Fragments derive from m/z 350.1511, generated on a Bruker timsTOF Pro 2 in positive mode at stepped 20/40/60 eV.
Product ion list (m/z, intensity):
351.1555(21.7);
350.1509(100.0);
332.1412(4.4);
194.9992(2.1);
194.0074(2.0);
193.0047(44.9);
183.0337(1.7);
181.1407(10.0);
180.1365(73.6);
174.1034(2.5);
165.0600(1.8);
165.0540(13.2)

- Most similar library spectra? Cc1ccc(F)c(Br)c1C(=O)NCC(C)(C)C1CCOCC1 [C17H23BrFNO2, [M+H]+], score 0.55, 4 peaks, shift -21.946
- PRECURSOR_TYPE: [M+Na]+
- State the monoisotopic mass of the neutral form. 327.1617
- Which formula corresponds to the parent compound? C15H25N3O3S
- Which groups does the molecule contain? alcohol, methoxy, urea, thiazole
- Which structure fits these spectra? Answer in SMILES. OC1(CN(C)C(=O)Nc2nc(COC)cs2)CCCCCC1
